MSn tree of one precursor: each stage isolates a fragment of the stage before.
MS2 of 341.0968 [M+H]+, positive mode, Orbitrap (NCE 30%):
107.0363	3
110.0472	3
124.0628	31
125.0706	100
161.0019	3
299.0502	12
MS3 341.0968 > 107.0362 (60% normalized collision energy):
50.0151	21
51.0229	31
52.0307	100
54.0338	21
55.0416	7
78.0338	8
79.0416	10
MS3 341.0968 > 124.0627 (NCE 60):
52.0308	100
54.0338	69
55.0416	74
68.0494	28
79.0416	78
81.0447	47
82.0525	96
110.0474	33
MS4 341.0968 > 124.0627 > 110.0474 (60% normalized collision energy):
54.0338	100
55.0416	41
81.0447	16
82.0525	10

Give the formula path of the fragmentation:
C15H18FN2O4S+ -(C9H13FNO3S)-> C6H5NO+
C15H18FN2O4S+ -(C9H10FO3S)-> C6H8N2O+ -(CH2)-> C5H6N2O+
FORMULA	C15H17FN2O4S
SMILES	COc1ncccc1NS(=O)(=O)c1cc(F)ccc1OC(C)C
